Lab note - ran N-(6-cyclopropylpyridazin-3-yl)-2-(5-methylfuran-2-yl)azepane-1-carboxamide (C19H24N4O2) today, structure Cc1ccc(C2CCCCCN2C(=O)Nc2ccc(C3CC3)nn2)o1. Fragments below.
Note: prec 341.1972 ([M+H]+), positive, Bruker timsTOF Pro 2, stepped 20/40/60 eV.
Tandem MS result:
big peaks (> 30 %): m/z 136.0872 [C7H10N3+]; 162.0666 [C8H8N3O+]; 341.1977 [C19H25N4O2+]
mid-size peaks (5–30 %): m/z 84.0809 [C5H10N+]; 92.0496 [C6H6N+]; 95.0492 [C6H7O+]; 98.0966 [C6H12N+]; 119.0603 [C7H7N2+]; 163.1122 [C11H15O+]; 180.1388 [C11H18NO+]
small peaks (≤ 5 %): m/z 79.0291 [C4H3N2+]; 80.0499 [C5H6N+]; 81.0448 [C4H5N2+]; 82.0523 [C4H6N2+]; 94.0650 [C6H8N+]; 109.0761 [C6H9N2+]; 110.0718; 134.0713 [C7H8N3+]; 206.1179 [C12H16NO2+]
Ion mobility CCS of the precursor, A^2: 185.6
